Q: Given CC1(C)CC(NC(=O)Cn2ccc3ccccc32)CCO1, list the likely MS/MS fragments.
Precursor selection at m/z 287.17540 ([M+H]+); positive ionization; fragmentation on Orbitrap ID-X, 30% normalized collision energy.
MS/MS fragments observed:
pk 95.08533 100 | pk 130.06505 59 | pk 69.06964 39 | pk 175.08673 23 | pk 201.10239 23 | pk 213.10245 12 | pk 156.08079 11 | pk 168.08089 8 | pk 113.09593 7 | pk 145.06482 5 | pk 67.05399 5 | pk 231.11298 4 | pk 83.08528 3 | pk 55.05411 3 | pk 203.11766 2
